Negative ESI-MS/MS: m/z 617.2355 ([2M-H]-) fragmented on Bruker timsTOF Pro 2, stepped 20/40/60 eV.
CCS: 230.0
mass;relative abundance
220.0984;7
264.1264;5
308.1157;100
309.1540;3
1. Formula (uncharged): C15H19NO6
2. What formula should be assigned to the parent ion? C30H37N2O12-
3. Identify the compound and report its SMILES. COc1cccc(CC(NC(=O)C2COCCO2)C(=O)O)c1
